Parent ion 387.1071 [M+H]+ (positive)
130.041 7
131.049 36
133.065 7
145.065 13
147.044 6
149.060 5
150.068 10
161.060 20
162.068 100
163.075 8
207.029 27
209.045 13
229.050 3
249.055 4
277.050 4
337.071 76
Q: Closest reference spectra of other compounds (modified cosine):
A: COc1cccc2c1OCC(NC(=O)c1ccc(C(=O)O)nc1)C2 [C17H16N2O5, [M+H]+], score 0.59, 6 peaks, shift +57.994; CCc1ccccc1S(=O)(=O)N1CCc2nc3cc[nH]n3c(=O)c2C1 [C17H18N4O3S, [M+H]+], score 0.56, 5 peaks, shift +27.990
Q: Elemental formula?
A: C20H18O8
Q: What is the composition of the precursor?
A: C20H19O8+
Q: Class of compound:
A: Lignans, neolignans and related compounds / Coumarinolignans
Q: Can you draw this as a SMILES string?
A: COc1cc(C2Oc3c(OC)cc4ccc(=O)oc4c3OC2CO)ccc1O
Q: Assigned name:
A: Cleomiscosin A
Q: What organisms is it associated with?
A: Hibiscus taiwanensis, Brucea javanica and others
Q: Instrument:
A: Orbitrap ID-X
Q: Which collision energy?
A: 30% (normalized)
